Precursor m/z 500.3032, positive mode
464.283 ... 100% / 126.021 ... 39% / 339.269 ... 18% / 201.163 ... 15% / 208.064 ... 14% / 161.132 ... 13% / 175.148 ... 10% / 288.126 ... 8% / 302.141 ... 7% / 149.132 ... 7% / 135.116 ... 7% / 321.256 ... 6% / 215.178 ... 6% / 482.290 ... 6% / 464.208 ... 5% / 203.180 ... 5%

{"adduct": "[M+H]+", "neutral_mass": "499.2968", "candidate_formulas": "C20H44ClFN7O2P (-1.5 ppm), C26H45NO6S (-1.7 ppm), C23H47Cl2N3O4 (+3.1 ppm); 53 CHNOPSFCl formulas within 5 ppm", "formula": "C26H45NO6S", "precursor_ion": "C26H46NO6S+", "fragments": "464.283 C26H42NO4S+; 339.269 C24H35O+; 288.126 C13H22NO4S+; 208.064 C7H14NO4S+; 201.163 C15H21+; 175.148 C13H19+; 161.132 C12H17+; 126.021 C2H8NO3S+", "neutral_losses": "H4O2 (two waters) to 464.283", "class": "Bile acids, alcohols and derivatives", "smiles": "CC(CCC(=O)NCCS(=O)(=O)O)C1CCC2C3CCC4CC(O)CCC4(C)C3CC(O)C12C", "name": "Taurodeoxycholic acid", "main_family": "Hominidae", "instrument": "Orbitrap ID-X", "collision_energy": "NCE 20"}
